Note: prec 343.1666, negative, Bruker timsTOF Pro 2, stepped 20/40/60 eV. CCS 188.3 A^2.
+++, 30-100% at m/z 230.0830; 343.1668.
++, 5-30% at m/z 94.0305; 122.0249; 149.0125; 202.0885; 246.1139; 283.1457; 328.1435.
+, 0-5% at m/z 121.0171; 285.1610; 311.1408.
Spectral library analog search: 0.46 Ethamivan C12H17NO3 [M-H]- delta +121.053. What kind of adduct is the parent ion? [M-H]-. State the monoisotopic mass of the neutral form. 344.1736. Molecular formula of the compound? C19H24N2O4. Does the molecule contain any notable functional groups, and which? amide, methoxy, benzene ring. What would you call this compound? N-{3-[(cyclopropylcarbamoyl)methoxy]-4-methoxyphenyl}bicyclo[3.1.0]hexane-6-carboxamide. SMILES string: COc1ccc(NC(=O)C2C3CCCC32)cc1OCC(=O)NC1CC1.
